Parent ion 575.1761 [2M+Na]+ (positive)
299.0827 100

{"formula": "C14H16N2O2S", "precursor_ion": "C28H32N4NaO4S2+", "fragments": "299.0827 C14H16N2NaO2S+", "rdbe": "8", "instrument": "Bruker timsTOF Pro 2", "collision_energy": "40 eV", "ccs": "225.8"}
